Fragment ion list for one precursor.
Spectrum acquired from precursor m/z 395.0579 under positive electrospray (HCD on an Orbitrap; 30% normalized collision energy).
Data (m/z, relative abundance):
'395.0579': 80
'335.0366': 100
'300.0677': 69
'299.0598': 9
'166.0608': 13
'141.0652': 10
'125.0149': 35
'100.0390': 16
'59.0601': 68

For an [M+H]+ ion, the uncharged species has mass 395.0579 - 1.0073 = 394.0506 Da.
Exam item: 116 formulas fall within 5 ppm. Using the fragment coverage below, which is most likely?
C15H12F5N2O3P +0.1 ppm, 100%
C16H15ClN4O4S +0.9 ppm, 100%
C14H8F6N4O3 +1.4 ppm, 100%
Tied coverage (C16H15ClN4O4S / C14H8F6N4O3). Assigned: C16H15ClN4O4S | +0.9 ppm | RDBE 11
Working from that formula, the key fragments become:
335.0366 C14H12ClN4O2S+, loss of C2H4O2
299.0598 C14H11N4O2S+, loss of C2H5ClO2
125.0149 C7H6Cl+, loss of C9H10N4O4S; chlorobenzyl
Fragments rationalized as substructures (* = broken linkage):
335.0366 *Cn1c(Sc2cccc(Cl)c2)nc2c(=O)n(C)c(=O)n(C)c21
299.0598 *Cn1c(Sc2cccc(*)c2)nc2c(=O)n(C)c(=O)n(C)c21
The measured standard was methyl {8-[(3-chlorophenyl)sulfanyl]-1,3-dimethyl-2,6-dioxo-1,2,3,6-tetrahydro-9H-purin-9-yl}acetate (C16H15ClN4O4S), SMILES c1(Sc2cccc(Cl)c2)nc2c(=O)n(C)c(=O)n(C)c2n1CC(=O)OC.
